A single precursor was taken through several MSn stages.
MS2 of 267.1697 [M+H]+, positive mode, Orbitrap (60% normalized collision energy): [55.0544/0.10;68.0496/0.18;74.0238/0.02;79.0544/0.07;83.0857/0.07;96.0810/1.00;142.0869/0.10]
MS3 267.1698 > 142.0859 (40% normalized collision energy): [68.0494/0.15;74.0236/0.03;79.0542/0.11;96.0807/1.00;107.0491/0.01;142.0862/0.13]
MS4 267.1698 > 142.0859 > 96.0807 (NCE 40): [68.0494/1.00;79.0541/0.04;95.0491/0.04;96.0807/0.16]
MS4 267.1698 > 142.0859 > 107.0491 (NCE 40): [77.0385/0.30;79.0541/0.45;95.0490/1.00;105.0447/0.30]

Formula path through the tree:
C14H23N2O3+ -(C7H11NO)-> C7H12NO2+ -(CH2O2)-> C6H10N+
C14H23N2O3+ -(C7H11NO)-> C7H12NO2+ -(H5NO)-> C7H7O+
Question: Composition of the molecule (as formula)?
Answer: C14H22N2O3
Question: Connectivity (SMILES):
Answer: O=C(O)C1C2CCC(C2)N1C(=O)NC1CCCCC1
